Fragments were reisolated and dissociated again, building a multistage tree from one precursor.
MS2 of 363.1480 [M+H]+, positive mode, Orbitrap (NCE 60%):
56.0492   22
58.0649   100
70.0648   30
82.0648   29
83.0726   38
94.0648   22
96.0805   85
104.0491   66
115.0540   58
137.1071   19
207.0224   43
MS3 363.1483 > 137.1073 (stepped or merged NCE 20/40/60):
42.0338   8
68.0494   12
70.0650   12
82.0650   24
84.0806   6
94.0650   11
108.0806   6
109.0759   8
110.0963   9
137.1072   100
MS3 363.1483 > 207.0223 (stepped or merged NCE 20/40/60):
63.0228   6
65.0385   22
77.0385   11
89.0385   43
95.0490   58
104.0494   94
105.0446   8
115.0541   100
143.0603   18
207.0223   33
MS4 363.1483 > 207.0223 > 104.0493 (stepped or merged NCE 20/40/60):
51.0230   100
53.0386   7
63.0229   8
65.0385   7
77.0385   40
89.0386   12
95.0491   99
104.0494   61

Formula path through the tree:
C17H23N4O3S+ -(C9H10N2O3S)-> C8H13N2+
C17H23N4O3S+ -(C8H16N2O)-> C9H7N2O2S+
Empirical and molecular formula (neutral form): C17H22N4O3S. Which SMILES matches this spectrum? O1CCN(S(=O)(=O)c2cnn(-c3ccccc3)c2)C2CN(C)CCC12.
